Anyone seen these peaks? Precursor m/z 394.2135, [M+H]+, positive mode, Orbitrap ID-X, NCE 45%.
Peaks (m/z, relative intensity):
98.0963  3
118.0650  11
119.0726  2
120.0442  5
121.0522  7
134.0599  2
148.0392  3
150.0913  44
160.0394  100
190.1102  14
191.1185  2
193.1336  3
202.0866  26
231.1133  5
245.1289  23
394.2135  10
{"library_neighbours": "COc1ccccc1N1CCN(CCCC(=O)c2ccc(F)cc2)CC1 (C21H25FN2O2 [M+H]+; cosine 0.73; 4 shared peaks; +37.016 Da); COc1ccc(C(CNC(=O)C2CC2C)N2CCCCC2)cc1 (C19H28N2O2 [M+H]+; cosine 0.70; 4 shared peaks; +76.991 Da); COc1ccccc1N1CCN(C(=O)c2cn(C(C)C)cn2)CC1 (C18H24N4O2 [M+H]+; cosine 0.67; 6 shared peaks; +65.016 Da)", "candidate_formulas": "C11H30F2N7O4P (-0.7 ppm), C23H27N3O3 (+2.5 ppm), C15H28F5N3O3 (+2.9 ppm); 33 CHNOPSFCl formulas within 5 ppm", "formula": "C23H27N3O3", "fragments": "245.1289 C14H17N2O2+; 202.0866 C12H12NO2+; 190.1102 C11H14N2O+; 160.0394 C9H6NO2+; 150.0913 C9H12NO+; 121.0522 C7H7NO+; 120.0442 C7H6NO+; 118.0650 C8H8N+", "class": "Piperazines", "smiles": "c1(OC)ccccc1N1CCN(CCCCN2C(=O)c3ccccc3C2=O)CC1"}
